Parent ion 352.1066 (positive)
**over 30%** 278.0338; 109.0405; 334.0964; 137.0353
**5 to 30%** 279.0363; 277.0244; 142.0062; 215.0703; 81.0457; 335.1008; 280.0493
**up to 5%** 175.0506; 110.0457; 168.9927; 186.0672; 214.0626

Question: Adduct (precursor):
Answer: [M+H]+
Question: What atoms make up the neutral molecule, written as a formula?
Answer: C16H18ClN3O4
Question: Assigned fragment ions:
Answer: 334.0964 C16H17ClN3O3+; 280.0493 C12H11ClN3O3+; 278.0338 C12H9ClN3O3+; 142.0062 C6H5ClNO+; 137.0353 C6H5N2O2+; 109.0405 C5H5N2O+; 81.0457 C4H5N2+
Question: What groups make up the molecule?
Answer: carboxylic acid, amide, benzene ring, pyrazole, aryl chloride
Question: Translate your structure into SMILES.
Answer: CC(C)COc1ccc(NC(=O)c2cc(C(=O)O)nn2C)cc1Cl
Question: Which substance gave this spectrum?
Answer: 5-{[3-chloro-4-(2-methylpropoxy)phenyl]carbamoyl}-1-methyl-1H-pyrazole-3-carboxylic acid
Question: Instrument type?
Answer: Bruker timsTOF Pro 2
Question: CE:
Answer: 40 eV
Question: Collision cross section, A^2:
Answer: 186.7
